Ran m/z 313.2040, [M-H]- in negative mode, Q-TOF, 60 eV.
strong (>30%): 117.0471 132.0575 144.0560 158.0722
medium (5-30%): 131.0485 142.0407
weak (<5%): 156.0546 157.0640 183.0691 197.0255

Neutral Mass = 314.2107
Precursor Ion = C18H25N4O-
Fragments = 158.0722 C9H8N3-; 144.0560 C8H6N3-; 132.0575 C7H6N3-
Formula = C18H26N4O
Rdbe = 8
Groups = alcohol; tertiary amine; aniline nitrogen; benzene ring; imidazole
Smiles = C=CCCC(O)CN1CCCN(c2nc3ccccc3[nH]2)CC1
